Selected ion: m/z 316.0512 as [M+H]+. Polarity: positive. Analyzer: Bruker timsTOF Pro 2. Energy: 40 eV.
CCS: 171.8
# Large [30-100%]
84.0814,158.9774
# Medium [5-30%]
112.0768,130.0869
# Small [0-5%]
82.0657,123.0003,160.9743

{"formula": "C14H15Cl2NO3", "smiles": "CC1(C(=O)O)CCN(C(=O)Cc2ccc(Cl)c(Cl)c2)C1"}
